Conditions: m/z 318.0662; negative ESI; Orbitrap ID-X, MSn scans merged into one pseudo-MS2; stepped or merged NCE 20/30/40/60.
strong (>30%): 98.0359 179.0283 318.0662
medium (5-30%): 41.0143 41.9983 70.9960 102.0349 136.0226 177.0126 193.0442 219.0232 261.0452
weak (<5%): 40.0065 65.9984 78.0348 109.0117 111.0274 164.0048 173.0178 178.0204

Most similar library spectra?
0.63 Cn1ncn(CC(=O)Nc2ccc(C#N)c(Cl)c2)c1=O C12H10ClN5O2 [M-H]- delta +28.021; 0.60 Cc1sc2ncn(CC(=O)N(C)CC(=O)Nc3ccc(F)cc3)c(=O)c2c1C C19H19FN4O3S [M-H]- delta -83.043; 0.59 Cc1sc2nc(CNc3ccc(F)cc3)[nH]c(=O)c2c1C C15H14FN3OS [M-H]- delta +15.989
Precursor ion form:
[M-H]-
Anyone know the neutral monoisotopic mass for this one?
319.0739
Predicted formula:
C13H13N5O3S
Substructures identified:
amide, thiophene, pyrimidine
Inferred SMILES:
Cc1noc(NC(=O)Cn2cnc3sc(C)c(C)c3c2=O)n1
